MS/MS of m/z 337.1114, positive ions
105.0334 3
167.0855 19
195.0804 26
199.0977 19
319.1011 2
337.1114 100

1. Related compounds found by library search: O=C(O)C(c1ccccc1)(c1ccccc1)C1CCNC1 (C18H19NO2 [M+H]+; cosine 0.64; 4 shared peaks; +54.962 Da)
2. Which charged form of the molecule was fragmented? [M+H]+
3. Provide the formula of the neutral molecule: C18H16N4OS
4. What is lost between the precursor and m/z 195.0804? C4H6N4S
5. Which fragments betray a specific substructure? 105.0334 = benzoyl
6. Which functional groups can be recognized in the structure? ketone, thioether, benzene ring, pyrimidine
7. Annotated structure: Nc1cc(N)nc(SC(C(=O)c2ccccc2)c2ccccc2)n1
8. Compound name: 2-[(4,6-diaminopyrimidin-2-yl)sulfanyl]-1,2-diphenylethanone
9. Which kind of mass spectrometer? Orbitrap ID-X
10. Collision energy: NCE 20%
